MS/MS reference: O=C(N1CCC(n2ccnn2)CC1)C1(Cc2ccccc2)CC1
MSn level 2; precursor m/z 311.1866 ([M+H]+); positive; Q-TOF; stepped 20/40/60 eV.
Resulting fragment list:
91.055 [100.0] C7H7+, 159.081 [96.1] C11H11O+, 131.086 [73.9] C10H11+, 116.062 [16.2] C9H8+, 129.070 [14.3] C10H9+
117.070 [13.5] C9H9+, 311.187 [13.1] C18H23N4O+, 242.155 [11.5] C16H20NO+, 103.055 [11.1] C8H7+, 115.055 [10.2] C9H7+
84.081 [3.8] C5H10N+, 128.062 [3.0] C10H8+, 153.114 [2.3] C7H13N4+, 110.060 [2.2] C6H8NO+
